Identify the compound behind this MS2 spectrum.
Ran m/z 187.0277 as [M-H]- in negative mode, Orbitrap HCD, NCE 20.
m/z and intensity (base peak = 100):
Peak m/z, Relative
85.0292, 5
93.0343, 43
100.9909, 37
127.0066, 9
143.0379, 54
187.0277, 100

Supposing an [M-H]- ion, M works out to 187.0277 + 1.0073 = 188.0350 Da.
Mass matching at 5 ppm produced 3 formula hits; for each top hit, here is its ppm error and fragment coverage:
C6H9N2O3P -0.5 ppm, 100%
C7H9ClN2O2 -1.5 ppm, 100%
C5H5FN4O3 +2.2 ppm, 29%
No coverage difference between C7H9ClN2O2 and C6H9N2O3P was observed; formula = C7H9ClN2O2 (-1.5 ppm, RDBE 4).
Fragment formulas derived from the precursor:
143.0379 C6H8ClN2-, loss of carbon dioxide (CO2)
127.0066 C5H4ClN2-, loss of C2H4O2
100.9909 C3H2ClN2-, loss of C4H6O2
85.0292 C4H5O2-, loss of C3H3ClN2
Likely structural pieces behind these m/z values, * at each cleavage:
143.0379 *C(C)(C)n1cc(Cl)cn1
100.9909 *n1cc(Cl)cn1
85.0292 *C(C)(C)C(=O)O
So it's n1cc(Cl)cn1C(C)(C)C(=O)O, which fits C7H9ClN2O2.
